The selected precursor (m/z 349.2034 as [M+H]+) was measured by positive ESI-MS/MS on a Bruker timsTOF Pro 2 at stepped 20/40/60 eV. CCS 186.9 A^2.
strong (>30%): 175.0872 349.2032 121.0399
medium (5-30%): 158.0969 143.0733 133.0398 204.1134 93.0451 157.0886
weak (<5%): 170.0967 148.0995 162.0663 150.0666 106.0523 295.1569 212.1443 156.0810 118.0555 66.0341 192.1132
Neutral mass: 348.1950. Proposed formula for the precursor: C21H25N4O+. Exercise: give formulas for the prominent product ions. 204.1134 C11H14N3O+, 175.0872 C10H11N2O+, 158.0969 C11H12N+, 157.0886 C11H11N+, 143.0733 C10H9N+, 133.0398 C7H5N2O+, 121.0399 C6H5N2O+, 93.0451 C5H5N2+. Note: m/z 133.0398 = C7H5N2O+. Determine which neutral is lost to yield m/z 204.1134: C10H11N. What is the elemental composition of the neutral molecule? C21H24N4O. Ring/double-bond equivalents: 12. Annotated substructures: amide; aniline nitrogen; benzene ring; pyridine; indole. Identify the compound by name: 6-[(cyclopropylmethyl)amino]-N-[2-(6-methyl-1H-indol-3-yl)ethyl]pyridine-3-carboxamide. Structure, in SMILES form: Cc1ccc2c(CCNC(=O)c3ccc(NCC4CC4)nc3)c[nH]c2c1.
